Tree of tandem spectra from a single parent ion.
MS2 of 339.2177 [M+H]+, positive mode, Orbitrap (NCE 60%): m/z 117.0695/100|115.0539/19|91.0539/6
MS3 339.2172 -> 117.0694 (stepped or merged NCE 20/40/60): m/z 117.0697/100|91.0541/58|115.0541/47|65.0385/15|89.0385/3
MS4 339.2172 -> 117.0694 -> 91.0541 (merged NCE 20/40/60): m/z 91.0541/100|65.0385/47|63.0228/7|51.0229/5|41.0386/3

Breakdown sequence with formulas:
C20H27N4O+ -(C11H18N4O)-> C9H9+ -(C2H2)-> C7H7+
Question: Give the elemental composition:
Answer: C20H26N4O
Question: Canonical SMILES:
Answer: c1ccc(C2(C(=O)N3CCC(c4nncn4CCC)CC3)CC2)cc1
Question: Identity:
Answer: 1-(1-PHENYLCYCLOPROPANECARBONYL)-4-(4-PROPYL-4H-1,2,4-TRIAZOL-3-YL)PIPERIDINE
